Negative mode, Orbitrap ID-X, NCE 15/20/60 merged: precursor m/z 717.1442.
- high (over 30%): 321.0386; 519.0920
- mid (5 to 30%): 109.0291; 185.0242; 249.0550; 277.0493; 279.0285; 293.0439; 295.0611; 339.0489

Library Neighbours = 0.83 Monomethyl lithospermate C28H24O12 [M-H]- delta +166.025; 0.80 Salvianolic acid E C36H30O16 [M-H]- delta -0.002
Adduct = [M-H]-
Formula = C36H30O16
Class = Phenylpropanoids and polyketides > 2-arylbenzofuran flavonoids
Np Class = Shikimates and Phenylpropanoids > Lignans > Neolignans
Smiles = O=C(C=Cc1ccc(O)c2c1C(C(=O)OC(Cc1ccc(O)c(O)c1)C(=O)O)C(c1ccc(O)c(O)c1)O2)OC(Cc1ccc(O)c(O)c1)C(=O)O
Name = Salvianolic acid B
Main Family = Lamiaceae
